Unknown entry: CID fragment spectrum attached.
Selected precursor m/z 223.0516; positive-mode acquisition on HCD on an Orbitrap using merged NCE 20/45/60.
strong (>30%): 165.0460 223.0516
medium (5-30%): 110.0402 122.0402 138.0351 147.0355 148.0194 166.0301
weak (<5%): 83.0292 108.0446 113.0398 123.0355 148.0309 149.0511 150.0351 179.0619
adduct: [M+H]+
formula: C10H7FN2O3
smiles: O=C(O)Cn1cnc2ccc(F)cc2c1=O
